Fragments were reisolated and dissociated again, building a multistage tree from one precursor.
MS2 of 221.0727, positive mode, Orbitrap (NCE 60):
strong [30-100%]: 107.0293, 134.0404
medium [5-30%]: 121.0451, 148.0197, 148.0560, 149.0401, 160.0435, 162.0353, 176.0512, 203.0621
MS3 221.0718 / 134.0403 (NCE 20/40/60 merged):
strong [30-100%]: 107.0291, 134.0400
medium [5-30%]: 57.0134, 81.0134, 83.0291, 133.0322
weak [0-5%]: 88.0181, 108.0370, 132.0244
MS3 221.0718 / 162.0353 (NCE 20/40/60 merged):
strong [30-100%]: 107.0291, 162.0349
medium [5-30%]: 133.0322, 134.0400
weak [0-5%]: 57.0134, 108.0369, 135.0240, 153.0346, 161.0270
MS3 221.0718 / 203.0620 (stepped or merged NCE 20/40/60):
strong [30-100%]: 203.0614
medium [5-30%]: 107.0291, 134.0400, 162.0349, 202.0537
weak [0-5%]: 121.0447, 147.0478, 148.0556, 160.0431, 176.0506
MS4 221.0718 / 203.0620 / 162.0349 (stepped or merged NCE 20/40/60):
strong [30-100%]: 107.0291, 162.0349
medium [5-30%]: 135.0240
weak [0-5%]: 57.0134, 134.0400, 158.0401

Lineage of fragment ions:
C11H10FN2O2+, minus C2H5NO gives C9H5FNO+
C11H10FN2O2+, minus H2O gives C11H8FN2O+, minus C2H3N gives C9H5FNO+
Question: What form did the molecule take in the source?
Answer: [M+H]+
Question: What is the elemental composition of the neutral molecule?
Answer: C11H9FN2O2
Question: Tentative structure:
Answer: Cn1cncc1-c1cc(F)ccc1C(=O)O
